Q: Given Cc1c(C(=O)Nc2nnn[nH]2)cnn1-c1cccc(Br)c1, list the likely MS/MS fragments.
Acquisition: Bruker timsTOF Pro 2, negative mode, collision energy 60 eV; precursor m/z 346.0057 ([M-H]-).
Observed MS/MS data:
#1 mz 65.0144; ab 2
#2 mz 65.9985; ab 15
#3 mz 78.9186; ab 100; ann Br-
#4 mz 169.9594; ab 2
#5 mz 218.9575; ab 17; ann C9H4BrN2-
#6 mz 234.9882; ab 13; ann C10H8BrN2-
#7 mz 236.9896; ab 3; ann C9H8BrN3-
#8 mz 261.9836; ab 2
Collision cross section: 173.6
